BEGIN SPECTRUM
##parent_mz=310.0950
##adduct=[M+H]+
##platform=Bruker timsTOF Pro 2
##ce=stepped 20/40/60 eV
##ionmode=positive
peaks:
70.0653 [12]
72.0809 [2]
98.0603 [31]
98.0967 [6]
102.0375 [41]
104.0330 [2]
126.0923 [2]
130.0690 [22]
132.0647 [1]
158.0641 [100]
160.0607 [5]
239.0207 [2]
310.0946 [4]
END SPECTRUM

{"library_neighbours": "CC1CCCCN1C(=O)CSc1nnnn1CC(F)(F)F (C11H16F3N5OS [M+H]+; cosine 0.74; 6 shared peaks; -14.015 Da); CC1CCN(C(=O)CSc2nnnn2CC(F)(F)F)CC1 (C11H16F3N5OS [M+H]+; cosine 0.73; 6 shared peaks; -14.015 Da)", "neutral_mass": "309.0871", "candidate_formulas": "C14H16ClN3O3 (-1.0 ppm), C10H14F3N5OS (+2.0 ppm), C12H20FNO3S2 (+2.8 ppm); 51 CHNOPSFCl formulas within 10 ppm", "formula": "C10H14F3N5OS", "precursor_ion": "C10H15F3N5OS+", "fragments": "158.0641 C7H12NOS+, 130.0690 C6H12NS+, 102.0375 C4H8NS+, 98.0603 C5H8NO+, 70.0653 C4H8N+", "diagnostic_ions": "70.0653 = pyrrolinium (proline/pyrrolidine immonium)", "groups": "amide; thioether; pyrrolidine; trifluoromethyl", "smiles": "C(n1nnnc1SC(C)C(=O)N1CCCC1)C(F)(F)F"}
